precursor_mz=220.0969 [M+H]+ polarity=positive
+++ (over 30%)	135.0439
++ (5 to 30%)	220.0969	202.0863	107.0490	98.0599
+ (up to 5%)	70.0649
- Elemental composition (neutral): C12H13NO3
- Key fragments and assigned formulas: 202.0863 C12H12NO2+, 135.0439 C8H7O2+, 107.0490 C7H7O+, 98.0599 C5H8NO+, 70.0649 C4H8N+
- Report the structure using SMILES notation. O=C(O)c1ccc(CN2CCCC2=O)cc1
- Which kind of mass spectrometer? Orbitrap ID-X
- Which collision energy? NCE 30%
